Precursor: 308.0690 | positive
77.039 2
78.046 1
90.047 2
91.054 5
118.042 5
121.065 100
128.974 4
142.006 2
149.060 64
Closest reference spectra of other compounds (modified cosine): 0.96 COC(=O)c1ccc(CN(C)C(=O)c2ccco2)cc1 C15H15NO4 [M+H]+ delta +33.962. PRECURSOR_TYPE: [M+H]+. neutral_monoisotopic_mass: 307.0611. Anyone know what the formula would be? C15H14ClNO4. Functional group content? ester; amide; methoxy; benzene ring; furan; aryl chloride. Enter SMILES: COC(=O)c1ccc(CN(C)C(=O)c2ccc(Cl)o2)cc1. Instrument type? Bruker timsTOF Pro 2. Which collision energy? 40 eV. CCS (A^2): 172.0.
